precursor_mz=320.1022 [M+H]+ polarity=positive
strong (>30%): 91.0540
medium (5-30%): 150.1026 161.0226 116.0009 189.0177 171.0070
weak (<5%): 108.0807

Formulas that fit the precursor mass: C13H14ClN7O (+0.3 ppm), C16H15F2N3S (-1.7 ppm), C11H18F4NO3P (-3.5 ppm); 31 CHNOPSFCl formulas within 5 ppm. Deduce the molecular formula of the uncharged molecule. C13H14ClN7O. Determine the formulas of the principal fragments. 171.0070 C5H4ClN4O+, 150.1026 C8H12N3+, 91.0540 C7H7+. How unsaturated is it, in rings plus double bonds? 10. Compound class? Diazines / Pyrazines. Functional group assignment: amide, guanidine, benzene ring, aryl chloride. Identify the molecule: Benzamil. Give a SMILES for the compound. NC(=NCc1ccccc1)NC(=O)c1nc(Cl)c(N)nc1N. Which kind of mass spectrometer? Orbitrap ID-X. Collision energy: NCE 60%.
